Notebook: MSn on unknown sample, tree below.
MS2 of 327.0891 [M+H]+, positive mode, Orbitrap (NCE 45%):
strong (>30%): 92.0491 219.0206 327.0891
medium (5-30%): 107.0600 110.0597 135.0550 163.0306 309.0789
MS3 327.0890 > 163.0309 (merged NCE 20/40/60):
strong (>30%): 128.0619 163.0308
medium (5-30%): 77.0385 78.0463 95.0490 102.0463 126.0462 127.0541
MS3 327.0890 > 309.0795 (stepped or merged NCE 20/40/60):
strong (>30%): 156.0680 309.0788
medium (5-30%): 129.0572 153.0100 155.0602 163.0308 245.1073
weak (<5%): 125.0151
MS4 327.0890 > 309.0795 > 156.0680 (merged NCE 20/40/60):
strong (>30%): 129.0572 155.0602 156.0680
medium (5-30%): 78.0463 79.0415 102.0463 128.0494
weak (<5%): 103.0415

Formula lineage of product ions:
C18H16ClN2O2+ -(C8H8N2O2)-> C10H8Cl+
C18H16ClN2O2+ -(H2O)-> C18H14ClN2O+ -(C8H6ClO)-> C10H8N2+
Neutral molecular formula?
C18H15ClN2O2
Can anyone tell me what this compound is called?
5-(3-chloro-4-methylphenyl)-N-(pyridin-3-ylmethyl)furan-2-carboxamide
Structure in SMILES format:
Cc1ccc(-c2ccc(C(=O)NCc3cccnc3)o2)cc1Cl
